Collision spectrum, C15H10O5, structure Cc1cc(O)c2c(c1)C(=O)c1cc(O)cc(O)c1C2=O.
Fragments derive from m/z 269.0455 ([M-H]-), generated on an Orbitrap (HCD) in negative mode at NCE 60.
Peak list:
+++, 30-100% | 182.0369 / 197.0602 / 225.0549 / 241.0498
++, 5-30% | 41.0030 / 105.0344 / 153.0709 / 171.0450 / 179.0500 / 180.0578 / 181.0656 / 185.0604 / 195.0446 / 196.0524 / 210.0316 / 213.0551 / 224.0471 / 227.0342 / 240.0419 / 269.0443
